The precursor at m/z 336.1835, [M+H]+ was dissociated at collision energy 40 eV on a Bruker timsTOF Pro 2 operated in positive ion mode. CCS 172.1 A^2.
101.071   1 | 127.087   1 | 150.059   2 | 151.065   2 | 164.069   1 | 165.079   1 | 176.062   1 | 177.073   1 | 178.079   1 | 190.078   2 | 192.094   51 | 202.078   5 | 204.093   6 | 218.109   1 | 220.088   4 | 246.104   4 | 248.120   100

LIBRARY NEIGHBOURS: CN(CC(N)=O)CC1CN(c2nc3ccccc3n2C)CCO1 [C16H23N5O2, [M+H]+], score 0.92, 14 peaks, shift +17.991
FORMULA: C16H22FN5O2
FRAGMENTS: 248.120 C13H15FN3O+; 220.088 C11H11FN3O+; 204.093 C11H11FN3+; 202.078 C11H9FN3+; 192.094 C10H11FN3+
SMILES: CN(CC(N)=O)CC1CN(c2nc3c(F)cccc3n2C)CCO1
